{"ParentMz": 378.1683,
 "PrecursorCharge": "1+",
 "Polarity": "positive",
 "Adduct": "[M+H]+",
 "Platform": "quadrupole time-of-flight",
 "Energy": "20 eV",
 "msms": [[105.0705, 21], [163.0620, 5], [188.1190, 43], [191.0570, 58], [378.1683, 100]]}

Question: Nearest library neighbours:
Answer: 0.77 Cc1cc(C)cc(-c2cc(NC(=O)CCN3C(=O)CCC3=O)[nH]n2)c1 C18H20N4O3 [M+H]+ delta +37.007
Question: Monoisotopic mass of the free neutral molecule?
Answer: 377.1600
Question: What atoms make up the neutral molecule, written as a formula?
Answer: C19H19N7O2
Question: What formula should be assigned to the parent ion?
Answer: C19H20N7O2+
Question: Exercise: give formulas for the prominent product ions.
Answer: 191.0570 C8H7N4O2+, 188.1190 C11H14N3+, 163.0620 C7H7N4O+, 105.0705 C8H9+
Question: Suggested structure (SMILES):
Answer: Cn1ncc2c(=O)n(CC(=O)Nc3ccnn3CCc3ccccc3)cnc21
